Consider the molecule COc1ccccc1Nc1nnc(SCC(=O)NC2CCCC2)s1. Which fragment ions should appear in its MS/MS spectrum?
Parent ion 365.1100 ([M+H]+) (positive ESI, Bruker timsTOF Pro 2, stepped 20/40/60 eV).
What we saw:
s over 30% | 166.0328 / 280.0215 [C11H10N3O2S2+]
m 5 to 30% | 77.0386 [C6H5+] / 122.0604 [C7H8NO+] / 134.0588 / 147.0558 / 148.0638 / 150.0555 / 151.0092 / 204.0774 / 282.0178 / 365.1102 [C16H21N4O2S2+]
CCS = 192.3
